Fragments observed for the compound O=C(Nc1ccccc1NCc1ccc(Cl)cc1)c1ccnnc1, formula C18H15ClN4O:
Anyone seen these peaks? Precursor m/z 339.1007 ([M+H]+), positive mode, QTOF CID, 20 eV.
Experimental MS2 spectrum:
#mz	Intensity %	annotation
109.041	7
125.016	100	C7H6Cl+
186.091	2
215.094	4
231.070	8	C13H12ClN2+
339.102	36	C18H16ClN4O+
Ion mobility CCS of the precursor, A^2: 177.9
